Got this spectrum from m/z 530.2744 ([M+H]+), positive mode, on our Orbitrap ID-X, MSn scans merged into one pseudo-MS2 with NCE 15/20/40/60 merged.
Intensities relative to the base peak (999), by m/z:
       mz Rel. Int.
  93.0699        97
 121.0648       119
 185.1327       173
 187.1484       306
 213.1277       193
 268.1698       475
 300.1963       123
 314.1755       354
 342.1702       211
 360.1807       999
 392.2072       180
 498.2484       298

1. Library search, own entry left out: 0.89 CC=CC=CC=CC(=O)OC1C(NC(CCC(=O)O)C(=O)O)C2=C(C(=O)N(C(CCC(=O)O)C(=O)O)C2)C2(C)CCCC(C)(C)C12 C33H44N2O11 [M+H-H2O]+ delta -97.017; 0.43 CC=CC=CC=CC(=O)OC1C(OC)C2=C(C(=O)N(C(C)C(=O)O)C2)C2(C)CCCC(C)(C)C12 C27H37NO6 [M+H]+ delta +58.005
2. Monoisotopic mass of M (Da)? 529.2676
3. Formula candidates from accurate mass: C29H39NO8 (-0.8 ppm), C25H35F4N5O3 (-0.9 ppm), C18H41ClN9O5P (+2.7 ppm), C25H47Cl2FNO3P (+3.1 ppm), C22H44NO11P (+3.6 ppm); 102 CHNOPSFCl formulas within 5 ppm
4. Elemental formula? C29H39NO8
5. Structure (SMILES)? CC=CC=CC=CC(=O)OC1C(OC)C2=C(C(=O)N(C(CCC(=O)O)C(=O)O)C2)C2(C)CCCC(C)(C)C12
